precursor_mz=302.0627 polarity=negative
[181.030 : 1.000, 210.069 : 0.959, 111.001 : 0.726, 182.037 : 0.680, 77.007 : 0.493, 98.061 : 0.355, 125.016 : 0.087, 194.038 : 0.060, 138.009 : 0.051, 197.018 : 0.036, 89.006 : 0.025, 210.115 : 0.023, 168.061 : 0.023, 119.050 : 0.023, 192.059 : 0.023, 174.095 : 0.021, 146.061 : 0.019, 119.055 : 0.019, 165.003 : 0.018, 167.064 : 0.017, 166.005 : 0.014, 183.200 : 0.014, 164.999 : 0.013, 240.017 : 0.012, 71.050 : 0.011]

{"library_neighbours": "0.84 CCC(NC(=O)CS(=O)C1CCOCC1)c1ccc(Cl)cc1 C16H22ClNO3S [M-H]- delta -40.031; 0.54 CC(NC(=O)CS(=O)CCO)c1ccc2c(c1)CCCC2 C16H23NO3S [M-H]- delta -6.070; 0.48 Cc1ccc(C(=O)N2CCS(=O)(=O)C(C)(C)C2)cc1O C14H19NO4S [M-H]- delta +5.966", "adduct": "[M-H]-", "formula": "C13H18ClNO3S", "fragments": "210.069 C11H13ClNO-, 182.037 C9H9ClNO-, 111.001 C6H4Cl-", "smiles": "CCC(NC(=O)CS(=O)CCO)c1ccc(Cl)cc1", "instrument": "Bruker timsTOF Pro 2", "collision_energy": "40 eV", "ccs": "169.5"}
